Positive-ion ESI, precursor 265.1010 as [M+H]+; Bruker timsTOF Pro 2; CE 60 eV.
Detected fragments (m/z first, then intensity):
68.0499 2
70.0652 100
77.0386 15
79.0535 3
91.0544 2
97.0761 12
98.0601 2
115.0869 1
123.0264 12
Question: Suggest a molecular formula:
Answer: C13H16N2O2S
Question: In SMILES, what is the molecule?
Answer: O=C(CSc1ccccc1)NC1CCCNC1=O
